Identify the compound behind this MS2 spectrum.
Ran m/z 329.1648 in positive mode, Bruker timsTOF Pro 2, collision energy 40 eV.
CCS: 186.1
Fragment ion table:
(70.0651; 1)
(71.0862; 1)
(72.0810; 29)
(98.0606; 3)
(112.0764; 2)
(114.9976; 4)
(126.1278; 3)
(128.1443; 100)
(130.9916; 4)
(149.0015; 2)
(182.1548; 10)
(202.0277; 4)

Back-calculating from [M+H]+, 329.1648 - 1.0073 yields a neutral mass of 328.1575 Da.
Got 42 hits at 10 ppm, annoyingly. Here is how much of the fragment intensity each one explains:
C14H24N4O3S +1.9 ppm, 98%
C12H26FN2O5P +3.6 ppm, 98%
C16H25ClN2O3 +6.6 ppm, 98%
C15H25N2O4P +7.1 ppm, 98%
C12H23F3N4OS +9.3 ppm, 97%
Same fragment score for C14H24N4O3S and C16H25ClN2O3; reported formula C14H24N4O3S (error +1.9 ppm, RDBE 5).
Formulas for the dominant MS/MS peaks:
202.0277 C6H8N3O3S+, loss of C8H17N
182.1548 C11H20NO+, loss of C3H5N3O2S
130.9916 C3H3N2O2S+, loss of C11H22N2O
128.1443 C8H18N+, loss of C6H7N3O3S
72.0810 C4H10N+, loss of C10H15N3O3S
Which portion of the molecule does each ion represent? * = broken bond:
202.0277 *C(=O)CCn1cc(S(N)(=O)=O)cn1
182.1548 *CCC(=O)N(CCC(C)C)C1CC1
130.9916 *n1cc(S(*)(=O)=O)cn1
128.1443 *N(CCC(C)C)C1CC1
Taken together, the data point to CC(C)CCN(C(=O)CCn1cc(S(N)(=O)=O)cn1)C1CC1 (C14H24N4O3S).
